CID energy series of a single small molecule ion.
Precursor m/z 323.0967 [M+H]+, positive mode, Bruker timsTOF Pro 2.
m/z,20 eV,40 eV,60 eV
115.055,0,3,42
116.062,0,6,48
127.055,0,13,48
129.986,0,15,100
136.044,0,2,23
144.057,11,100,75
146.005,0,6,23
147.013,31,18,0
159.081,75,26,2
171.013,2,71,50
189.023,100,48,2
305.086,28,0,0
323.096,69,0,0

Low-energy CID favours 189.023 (C7H7ClFN2O+), whereas high-energy CID favours 129.986 (C5H2ClFN+).
1. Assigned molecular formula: C16H16ClFN2O2
2. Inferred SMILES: COc1cccc(C2CC(O)CN2c2ncc(Cl)cc2F)c1
